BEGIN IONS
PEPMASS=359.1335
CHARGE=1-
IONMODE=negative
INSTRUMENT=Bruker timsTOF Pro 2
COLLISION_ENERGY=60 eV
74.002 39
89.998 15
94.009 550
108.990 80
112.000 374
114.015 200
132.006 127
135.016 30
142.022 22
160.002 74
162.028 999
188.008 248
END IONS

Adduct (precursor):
[M-H]-
So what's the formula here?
C15H19F3N4O3
Report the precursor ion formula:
C15H18F3N4O3-
Annotate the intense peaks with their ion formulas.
188.008 C6HF3N3O-; 162.028 C5H3F3N3-; 132.006 C5HF3N-; 114.015 C5H2F2N-; 112.000 C5F2N-
If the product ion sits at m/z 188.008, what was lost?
C9H17NO2
Count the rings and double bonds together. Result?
7
Predicted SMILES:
CC1CN(C(=O)Nc2ccc(C(F)(F)F)nn2)CC2(CCOC2C)O1
